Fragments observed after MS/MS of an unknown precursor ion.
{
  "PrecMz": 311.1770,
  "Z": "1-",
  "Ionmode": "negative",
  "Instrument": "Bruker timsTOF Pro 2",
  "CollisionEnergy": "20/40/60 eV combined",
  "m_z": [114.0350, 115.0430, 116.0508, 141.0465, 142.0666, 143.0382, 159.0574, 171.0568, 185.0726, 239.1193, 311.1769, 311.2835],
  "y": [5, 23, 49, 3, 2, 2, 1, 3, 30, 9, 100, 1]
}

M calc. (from [M-H]-): 311.1770 + 1.0073 = 312.1843 Da
A 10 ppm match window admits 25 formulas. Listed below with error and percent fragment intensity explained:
C12H24N8S -0.6 ppm, 62%
C19H24N2O2 +1.6 ppm, 99%
C14H25ClN6 +4.3 ppm, 92%
C12H21FN8O +6.5 ppm, 71%
C17H23F3N2 +9.4 ppm, 62%
Given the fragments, C19H24N2O2 is the most plausible formula (+1.6 ppm; RDBE 9).
Identify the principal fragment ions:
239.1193 C15H15N2O-, loss of C4H8O
185.0726 C11H9N2O-, loss of C8H14O
116.0508 C8H6N-, loss of C11H17NO2
115.0430 C8H5N-, loss of C11H18NO2
114.0350 C8H4N-, loss of C11H19NO2
Fragment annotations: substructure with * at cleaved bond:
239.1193 *C(NC(=O)c1ccc2cc[nH]c2c1)C1(*)CCCC1
185.0726 *CC(*)NC(=O)c1ccc2cc[nH]c2c1
116.0508 *c1ccc2cc[nH]c2c1
115.0430 *c1ccc2cc[nH]c2c1
Pretty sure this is CCOC1CC(NC(=O)c2ccc3cc[nH]c3c2)C12CCCC2 - formula checks out as C19H24N2O2.
